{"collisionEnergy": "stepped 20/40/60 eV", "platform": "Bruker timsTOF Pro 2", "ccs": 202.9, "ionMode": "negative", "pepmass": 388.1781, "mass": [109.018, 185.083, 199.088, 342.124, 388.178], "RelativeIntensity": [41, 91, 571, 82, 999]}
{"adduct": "[M-H]-", "candidate_formulas": "C22H23N5O2 (+0.5 ppm), C16H30F3NO4S (+1.6 ppm), C17H24ClN9 (+2.7 ppm), C16H28ClN5O4 (+6.2 ppm), C17H21F2N9 (-8.8 ppm); 75 CHNOPSFCl formulas within 10 ppm", "formula": "C22H23N5O2", "fragments": "185.083 C10H9N4-", "smiles": "O=C(Cn1cnc(NC(=O)C2(Cc3ccccc3)CC2)n1)NCc1ccccc1"}
